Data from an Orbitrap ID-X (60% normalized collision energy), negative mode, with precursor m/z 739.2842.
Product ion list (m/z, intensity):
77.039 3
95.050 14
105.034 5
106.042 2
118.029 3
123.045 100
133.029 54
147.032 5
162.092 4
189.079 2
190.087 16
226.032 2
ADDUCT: [M-H]-
FORMULA: C37H48N4O8S2
FRAGMENTS: 190.087 C11H12NO2-; 133.029 C8H5O2-; 95.050 C6H7O-
GROUPS: carboxylic acid; amide; phenol; aniline nitrogen; sulfonamide; thioether; benzene ring
SMILES: CCCCC1(CCCC)CN(c2ccccc2)c2cc(SC)c(OCC(=O)NC(C(=O)NC(CC)C(=O)O)c3ccc(O)cc3)cc2S(=O)(=O)N1
NAME: Odevixibat
